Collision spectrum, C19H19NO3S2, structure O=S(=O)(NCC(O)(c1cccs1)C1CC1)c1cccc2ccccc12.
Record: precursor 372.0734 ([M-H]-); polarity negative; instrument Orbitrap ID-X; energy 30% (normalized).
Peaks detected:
BIG PEAKS, over 30%: [191.016 288.068]
MID-SIZE PEAKS, 5 to 30%: [64.970 82.995 206.027]
